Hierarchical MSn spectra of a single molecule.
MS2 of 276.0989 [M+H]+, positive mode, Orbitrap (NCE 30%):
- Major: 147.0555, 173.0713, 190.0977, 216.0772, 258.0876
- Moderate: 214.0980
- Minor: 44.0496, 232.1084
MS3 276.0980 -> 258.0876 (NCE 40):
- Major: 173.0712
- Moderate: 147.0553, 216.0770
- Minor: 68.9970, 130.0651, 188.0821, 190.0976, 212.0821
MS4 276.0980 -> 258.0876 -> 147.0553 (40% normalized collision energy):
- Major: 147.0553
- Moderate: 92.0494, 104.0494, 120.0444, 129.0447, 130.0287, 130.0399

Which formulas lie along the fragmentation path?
C13H14N3O4+ -(H2O)-> C13H12N3O3+ -(C5H5NO2)-> C8H7N2O+
Formula	C13H13N3O4
Smiles	CC(NC(=O)CC(=O)O)c1nc(=O)c2ccccc2[nH]1
